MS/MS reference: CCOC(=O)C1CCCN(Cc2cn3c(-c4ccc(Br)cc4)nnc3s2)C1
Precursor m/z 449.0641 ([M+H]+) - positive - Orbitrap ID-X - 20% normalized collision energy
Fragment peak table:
156.1019,7 = C8H14NO2+; 158.1176,4 = C8H16NO2+; 170.1177,23 = C9H16NO2+; 194.1176,3;
291.9539,100 = C11H7BrN3S+; 293.9697,6 = C11H9BrN3S+; 449.0644,56 = C19H22BrN4O2S+
